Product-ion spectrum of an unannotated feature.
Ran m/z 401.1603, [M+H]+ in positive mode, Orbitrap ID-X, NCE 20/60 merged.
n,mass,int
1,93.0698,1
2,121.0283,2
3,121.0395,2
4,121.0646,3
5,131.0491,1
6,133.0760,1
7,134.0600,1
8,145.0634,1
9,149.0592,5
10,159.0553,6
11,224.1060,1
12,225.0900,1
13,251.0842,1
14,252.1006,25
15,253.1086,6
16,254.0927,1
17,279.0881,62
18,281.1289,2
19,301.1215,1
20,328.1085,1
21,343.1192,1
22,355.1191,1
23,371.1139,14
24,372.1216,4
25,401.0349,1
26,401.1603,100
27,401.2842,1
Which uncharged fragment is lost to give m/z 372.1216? C2H5
Neutral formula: C23H20N4O3
Rings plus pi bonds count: 16
Connectivity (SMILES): CCOc1ccccc1C(=O)Nc1ccc(-n2c(C)nc3ncccc3c2=O)cc1
